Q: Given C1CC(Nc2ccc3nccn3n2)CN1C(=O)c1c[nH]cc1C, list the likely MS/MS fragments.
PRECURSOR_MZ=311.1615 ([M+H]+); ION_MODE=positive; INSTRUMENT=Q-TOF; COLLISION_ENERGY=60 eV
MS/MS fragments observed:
78.0343(10)
80.0503(15)
94.0407(11)
108.0451(100)
120.0566(43)
135.0675(88)
161.0844(13)
175.0989(12)
Collision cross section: 177.8
